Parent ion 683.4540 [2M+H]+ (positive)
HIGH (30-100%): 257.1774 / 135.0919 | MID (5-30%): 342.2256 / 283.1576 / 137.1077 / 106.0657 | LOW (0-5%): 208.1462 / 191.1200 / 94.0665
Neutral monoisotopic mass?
341.2216
Determine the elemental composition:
C19H27N5O
Determine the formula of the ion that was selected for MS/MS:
C38H55N10O2+
SMILES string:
CC(C)NC(=O)Nc1ccc(CNC2CCCc3c2cnn3C)cc1
Instrument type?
Bruker timsTOF Pro 2
CE:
60 eV
Collision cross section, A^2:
257.8
